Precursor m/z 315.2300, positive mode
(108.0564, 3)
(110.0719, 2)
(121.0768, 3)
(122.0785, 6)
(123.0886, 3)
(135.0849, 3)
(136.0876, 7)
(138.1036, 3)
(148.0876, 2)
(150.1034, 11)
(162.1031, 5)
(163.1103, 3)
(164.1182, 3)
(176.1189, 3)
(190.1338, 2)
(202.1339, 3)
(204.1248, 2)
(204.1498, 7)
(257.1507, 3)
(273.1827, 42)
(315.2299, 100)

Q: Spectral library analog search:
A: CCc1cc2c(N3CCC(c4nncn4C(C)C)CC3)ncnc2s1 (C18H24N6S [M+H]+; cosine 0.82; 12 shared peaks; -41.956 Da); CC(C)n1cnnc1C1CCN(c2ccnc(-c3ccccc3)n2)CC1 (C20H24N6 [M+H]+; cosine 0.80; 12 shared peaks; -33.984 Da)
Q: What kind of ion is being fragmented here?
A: [M+H]+
Q: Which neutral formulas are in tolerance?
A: C14H27FN6O (-1.0 ppm), C19H29F3 (+1.9 ppm), C17H26N6 (+2.6 ppm), C21H30O2 (-5.9 ppm), C18H31FO3 (-9.5 ppm); 10 CHNOPSFCl formulas within 10 ppm
Q: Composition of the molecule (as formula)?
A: C17H26N6
Q: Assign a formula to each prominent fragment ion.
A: 273.1827 C14H21N6+, 204.1498 C12H18N3+, 162.1031 C9H12N3+, 150.1034 C8H12N3+, 136.0876 C7H10N3+
Q: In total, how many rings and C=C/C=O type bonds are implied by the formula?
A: 8
Q: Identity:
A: 2-(propan-2-yl)-4-{4-[4-(propan-2-yl)-4H-1,2,4-triazol-3-yl]piperidin-1-yl}pyrimidine
Q: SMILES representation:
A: CC(C)n1cnnc1C1CCN(c2ccnc(C(C)C)n2)CC1
Q: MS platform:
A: Bruker timsTOF Pro 2
Q: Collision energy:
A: stepped 20/40/60 eV
Q: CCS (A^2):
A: 176.0
